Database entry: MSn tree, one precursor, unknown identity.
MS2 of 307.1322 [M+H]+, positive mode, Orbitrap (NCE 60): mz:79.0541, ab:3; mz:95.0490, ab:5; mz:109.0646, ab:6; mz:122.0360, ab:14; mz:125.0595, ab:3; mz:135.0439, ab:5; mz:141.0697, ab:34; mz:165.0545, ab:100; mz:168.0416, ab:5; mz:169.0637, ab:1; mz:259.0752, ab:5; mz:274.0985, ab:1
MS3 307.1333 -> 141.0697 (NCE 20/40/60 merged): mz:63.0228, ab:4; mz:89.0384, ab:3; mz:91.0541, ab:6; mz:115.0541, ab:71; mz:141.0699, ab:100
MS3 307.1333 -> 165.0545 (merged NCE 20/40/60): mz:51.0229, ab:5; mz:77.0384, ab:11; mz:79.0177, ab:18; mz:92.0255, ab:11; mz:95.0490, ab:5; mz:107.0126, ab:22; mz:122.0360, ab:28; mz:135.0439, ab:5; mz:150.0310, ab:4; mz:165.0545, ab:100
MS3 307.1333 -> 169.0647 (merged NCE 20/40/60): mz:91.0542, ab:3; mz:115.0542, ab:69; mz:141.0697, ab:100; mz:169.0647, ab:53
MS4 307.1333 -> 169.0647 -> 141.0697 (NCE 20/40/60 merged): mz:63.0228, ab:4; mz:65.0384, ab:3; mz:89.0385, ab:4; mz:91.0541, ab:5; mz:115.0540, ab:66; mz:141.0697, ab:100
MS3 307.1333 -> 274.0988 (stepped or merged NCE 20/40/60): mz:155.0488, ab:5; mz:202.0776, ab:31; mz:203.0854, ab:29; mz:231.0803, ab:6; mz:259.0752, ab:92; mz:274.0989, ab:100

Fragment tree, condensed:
C20H19O3+ -(C9H10O3)-> C11H9+
C20H19O3+ -(C11H10)-> C9H9O3+
C20H19O3+ -(C8H10O2)-> C12H9O+ -(CO)-> C11H9+
C20H19O3+ -(CH5O)-> C19H14O2+
1. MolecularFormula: C20H18O3
2. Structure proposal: COc1ccc(C(=O)Cc2ccc3ccccc3c2)c(OC)c1
